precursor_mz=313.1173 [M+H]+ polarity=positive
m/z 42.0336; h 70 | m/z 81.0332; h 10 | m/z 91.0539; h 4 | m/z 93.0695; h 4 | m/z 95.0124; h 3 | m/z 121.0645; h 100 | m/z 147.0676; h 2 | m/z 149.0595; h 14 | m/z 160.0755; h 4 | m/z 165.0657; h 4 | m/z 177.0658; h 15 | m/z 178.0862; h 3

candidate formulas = C12H25ClN2OS2 (+1.1 ppm), C17H16N2O4 (-3.2 ppm), C10H21FN4O2S2 (+3.3 ppm), C15H15F3N2O2 (+4.7 ppm); 27 CHNOPSFCl formulas within 5 ppm
formula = C17H16N2O4
rdbe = 11
smiles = n1oc(-c2ccco2)cc1CNC(=O)COc1ccccc1C
instrument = Orbitrap ID-X
collision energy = NCE 30
